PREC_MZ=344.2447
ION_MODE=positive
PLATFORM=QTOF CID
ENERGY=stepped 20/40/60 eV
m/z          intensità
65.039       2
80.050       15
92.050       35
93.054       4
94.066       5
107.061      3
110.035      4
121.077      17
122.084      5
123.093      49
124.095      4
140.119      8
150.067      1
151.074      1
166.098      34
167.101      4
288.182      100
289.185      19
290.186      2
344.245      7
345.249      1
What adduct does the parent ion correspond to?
[M+H]+
Based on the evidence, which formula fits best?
C19H29N5O
Which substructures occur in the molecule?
urea, pyridine, pyrazole
Identify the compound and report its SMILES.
CN(Cc1ccncc1)C(=O)Nc1cc(C(C)(C)C)nn1C(C)(C)C
